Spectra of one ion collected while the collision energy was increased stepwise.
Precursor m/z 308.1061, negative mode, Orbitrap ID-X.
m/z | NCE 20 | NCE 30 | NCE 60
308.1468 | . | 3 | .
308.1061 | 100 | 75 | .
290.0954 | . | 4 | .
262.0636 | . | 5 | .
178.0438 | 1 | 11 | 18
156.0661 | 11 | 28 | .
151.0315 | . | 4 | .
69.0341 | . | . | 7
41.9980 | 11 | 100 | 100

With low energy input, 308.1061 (C16H19ClNO3-) is the prominent product ion; with high energy input, 41.9980 (CNO-) is.
Ion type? [M-H]-
Peak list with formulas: 156.0661 C7H10NO3-, 41.9980 CNO-
Top-ranked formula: C16H20ClNO3
Report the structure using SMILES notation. C1COCCC1(O)CNC(=O)C1(c2ccc(Cl)cc2)CC1
